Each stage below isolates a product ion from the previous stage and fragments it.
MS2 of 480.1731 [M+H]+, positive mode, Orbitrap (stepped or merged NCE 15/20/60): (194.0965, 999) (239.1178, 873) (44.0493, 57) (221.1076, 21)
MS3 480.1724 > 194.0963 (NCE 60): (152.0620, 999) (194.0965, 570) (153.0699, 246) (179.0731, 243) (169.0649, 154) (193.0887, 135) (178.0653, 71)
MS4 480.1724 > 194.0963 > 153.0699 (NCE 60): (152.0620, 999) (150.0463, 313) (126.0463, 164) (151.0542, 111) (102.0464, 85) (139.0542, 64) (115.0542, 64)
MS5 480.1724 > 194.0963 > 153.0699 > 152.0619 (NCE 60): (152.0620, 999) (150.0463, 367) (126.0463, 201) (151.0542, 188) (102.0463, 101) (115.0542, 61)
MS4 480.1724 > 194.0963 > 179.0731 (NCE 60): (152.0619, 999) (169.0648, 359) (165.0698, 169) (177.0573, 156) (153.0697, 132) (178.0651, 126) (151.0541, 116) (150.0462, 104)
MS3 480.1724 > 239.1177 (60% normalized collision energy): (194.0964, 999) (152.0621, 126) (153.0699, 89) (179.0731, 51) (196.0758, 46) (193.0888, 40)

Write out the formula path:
C26H24F2N3O4+ -(C12H12F2N2O4)-> C14H12N+ -(C2H3N)-> C12H9+ -(H)-> C12H8+
C26H24F2N3O4+ -(C12H12F2N2O4)-> C14H12N+ -(CH3)-> C13H9N+
C26H24F2N3O4+ -(C11H9F2NO3)-> C15H15N2O+
FORMULA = C26H23F2N3O4
CLASS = Carboxylic acids and derivatives / Amino acids, peptides, and analogues
SMILES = CC(NC(=O)C(O)c1cc(F)cc(F)c1)C(=O)NC1C(=O)N(C)c2ccccc2-c2ccccc21
